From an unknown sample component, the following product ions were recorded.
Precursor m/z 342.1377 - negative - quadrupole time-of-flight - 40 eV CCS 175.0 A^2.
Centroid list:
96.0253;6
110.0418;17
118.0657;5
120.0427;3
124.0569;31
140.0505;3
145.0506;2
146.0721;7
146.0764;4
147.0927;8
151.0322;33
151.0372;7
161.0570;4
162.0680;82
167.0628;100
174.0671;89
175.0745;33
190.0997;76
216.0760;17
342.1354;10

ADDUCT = [M-H]-
FORMULA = C17H18FN5O2
GROUPS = amide, phenol, pyridine, pyrazole, pyrimidine, aryl fluoride
SMILES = Cc1nc2cc(O)nn2c(C)c1CCC(=O)NCc1ccc(F)cn1
